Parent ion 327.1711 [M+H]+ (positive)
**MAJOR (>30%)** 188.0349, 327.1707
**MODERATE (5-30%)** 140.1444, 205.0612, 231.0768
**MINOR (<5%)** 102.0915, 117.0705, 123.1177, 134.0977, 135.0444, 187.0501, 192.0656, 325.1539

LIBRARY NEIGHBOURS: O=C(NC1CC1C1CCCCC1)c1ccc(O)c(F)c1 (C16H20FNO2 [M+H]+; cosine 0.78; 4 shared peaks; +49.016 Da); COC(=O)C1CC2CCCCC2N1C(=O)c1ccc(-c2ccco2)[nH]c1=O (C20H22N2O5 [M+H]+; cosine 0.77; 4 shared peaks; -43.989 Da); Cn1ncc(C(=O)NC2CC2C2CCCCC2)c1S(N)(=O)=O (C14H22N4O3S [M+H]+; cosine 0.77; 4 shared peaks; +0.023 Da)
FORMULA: C19H22N2O3
GROUPS: amide; pyridine; pyrrolidine; furan
SMILES: CC1CC2CCCCC2N1C(=O)c1ccc(-c2ccco2)[nH]c1=O
INSTRUMENT: Bruker timsTOF Pro 2
COLLISION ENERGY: 20 eV
CCS: 177.9
